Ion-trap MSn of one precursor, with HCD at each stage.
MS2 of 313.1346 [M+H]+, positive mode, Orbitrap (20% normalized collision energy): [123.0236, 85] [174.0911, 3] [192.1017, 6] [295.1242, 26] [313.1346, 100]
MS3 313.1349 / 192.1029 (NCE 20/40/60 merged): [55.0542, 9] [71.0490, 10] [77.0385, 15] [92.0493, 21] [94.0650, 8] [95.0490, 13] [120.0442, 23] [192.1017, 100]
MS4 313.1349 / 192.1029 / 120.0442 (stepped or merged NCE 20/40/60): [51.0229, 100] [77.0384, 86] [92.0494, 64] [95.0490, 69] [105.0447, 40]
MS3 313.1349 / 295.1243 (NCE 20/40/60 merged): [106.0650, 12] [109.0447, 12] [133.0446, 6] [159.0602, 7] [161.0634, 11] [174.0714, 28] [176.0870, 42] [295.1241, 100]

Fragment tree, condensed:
C18H18FN2O2+, minus H2O gives C18H16FN2O+
formula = C18H17FN2O2
smiles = c1ccccc1N1CC(CNC(=O)c2ccccc2F)CC1=O
